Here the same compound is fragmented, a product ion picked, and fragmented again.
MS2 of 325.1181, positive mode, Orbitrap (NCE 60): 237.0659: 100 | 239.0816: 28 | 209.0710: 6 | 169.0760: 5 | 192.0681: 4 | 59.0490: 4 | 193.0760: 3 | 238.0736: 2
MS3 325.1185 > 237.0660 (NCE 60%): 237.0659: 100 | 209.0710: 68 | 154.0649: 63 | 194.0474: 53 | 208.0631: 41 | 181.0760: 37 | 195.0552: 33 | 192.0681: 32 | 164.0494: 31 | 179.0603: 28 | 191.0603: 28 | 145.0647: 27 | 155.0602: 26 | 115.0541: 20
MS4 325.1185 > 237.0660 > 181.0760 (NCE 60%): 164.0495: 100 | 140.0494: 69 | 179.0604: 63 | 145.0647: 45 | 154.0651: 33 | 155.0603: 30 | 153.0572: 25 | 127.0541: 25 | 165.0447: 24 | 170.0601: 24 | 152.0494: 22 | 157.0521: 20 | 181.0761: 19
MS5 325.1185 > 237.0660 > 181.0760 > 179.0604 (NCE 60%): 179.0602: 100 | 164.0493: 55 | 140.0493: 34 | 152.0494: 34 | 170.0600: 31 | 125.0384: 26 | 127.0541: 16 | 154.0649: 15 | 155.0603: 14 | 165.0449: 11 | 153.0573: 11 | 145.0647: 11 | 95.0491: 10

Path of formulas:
C18H17N2O4+ -(C4H8O2)-> C14H9N2O2+ -(C2O2)-> C12H9N2+ -(H2)-> C12H7N2+
- What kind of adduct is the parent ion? [M+H]+
- Formula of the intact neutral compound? C18H16N2O4
- Give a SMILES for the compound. c1ncc(-c2cc3c(cc2OC(C)(C)C(=O)O)OCC3)cc1C#N
- Compound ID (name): 2-{[5-(5-cyanopyridin-3-yl)-2,3-dihydro-1-benzofuran-6-yl]oxy}-2-methylpropanoic acid
